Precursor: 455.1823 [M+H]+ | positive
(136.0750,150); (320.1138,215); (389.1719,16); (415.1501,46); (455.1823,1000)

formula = C25H22N6O3
name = Tirabrutinib
smiles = CC#CC(=O)N1CCC(n2c(=O)n(-c3ccc(Oc4ccccc4)cc3)c3c(N)ncnc32)C1
instrument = Orbitrap ID-X
collision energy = NCE 20
